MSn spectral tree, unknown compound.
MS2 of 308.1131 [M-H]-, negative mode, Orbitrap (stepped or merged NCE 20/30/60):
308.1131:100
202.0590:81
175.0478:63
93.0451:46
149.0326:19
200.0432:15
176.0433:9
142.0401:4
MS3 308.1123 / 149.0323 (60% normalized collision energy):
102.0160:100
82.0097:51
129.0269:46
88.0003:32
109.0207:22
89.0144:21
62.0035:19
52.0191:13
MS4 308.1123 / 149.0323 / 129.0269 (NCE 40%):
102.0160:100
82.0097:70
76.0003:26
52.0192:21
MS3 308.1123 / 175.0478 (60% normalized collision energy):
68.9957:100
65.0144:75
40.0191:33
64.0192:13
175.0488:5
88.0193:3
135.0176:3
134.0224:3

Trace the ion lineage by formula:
C14H13F3N5-, minus C9H9N3 gives C5H4F3N2-, minus FH gives C5H3F2N2-
C14H13F3N5-, minus C7H7N3 gives C7H6F3N2-
Molecular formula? C14H14F3N5
Structure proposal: c1cccnc1N1CC(Nc2cc(C(F)(F)F)nc(C)n2)C1
